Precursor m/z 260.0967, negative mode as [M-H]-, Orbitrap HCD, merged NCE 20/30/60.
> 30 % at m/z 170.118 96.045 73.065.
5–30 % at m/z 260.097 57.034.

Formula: C11H19NO4S
Groups: carboxylic acid, carbamate, thioether
Smiles: CC(C)(C)OC(=O)N1CSC(C)(C)C1C(=O)O
